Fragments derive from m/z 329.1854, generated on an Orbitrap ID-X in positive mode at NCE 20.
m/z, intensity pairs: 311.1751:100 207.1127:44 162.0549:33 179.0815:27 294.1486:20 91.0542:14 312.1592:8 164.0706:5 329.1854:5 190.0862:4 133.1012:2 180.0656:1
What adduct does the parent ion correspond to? [M+H]+. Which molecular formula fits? C19H24N2O3. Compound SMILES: c1c(C(O)CNC(C)CCc2ccccc2)ccc(O)c1C(N)=O. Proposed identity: labetalol.
